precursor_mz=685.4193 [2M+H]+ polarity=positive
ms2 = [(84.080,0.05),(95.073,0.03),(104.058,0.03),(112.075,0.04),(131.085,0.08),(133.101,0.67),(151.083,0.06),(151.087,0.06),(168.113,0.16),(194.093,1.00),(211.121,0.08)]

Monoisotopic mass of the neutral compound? 342.2056
Molecular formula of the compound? C19H26N4O2
What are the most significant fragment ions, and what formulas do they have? 211.121 C9H15N4O2+, 194.093 C9H12N3O2+, 168.113 C8H14N3O+, 151.087 C8H11N2O+, 133.101 C10H13+, 131.085 C10H11+, 112.075 C6H10NO+, 84.080 C5H10N+
Which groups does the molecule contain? urea; benzene ring; piperidine
Top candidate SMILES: Cc1cc(C)cc(C(C)NC(=O)N2CCC(c3nc(C)no3)CC2)c1
Instrument: Bruker timsTOF Pro 2
CE: 60 eV
CCS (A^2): 266.7
